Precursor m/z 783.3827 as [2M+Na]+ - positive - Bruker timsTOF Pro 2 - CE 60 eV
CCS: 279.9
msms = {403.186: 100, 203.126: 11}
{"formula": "C20H24N6O2", "smiles": "O(C)c1ccc(-c2cc(C(=O)N3CCCC(c4nncn4CC)C3)[nH]n2)cc1"}
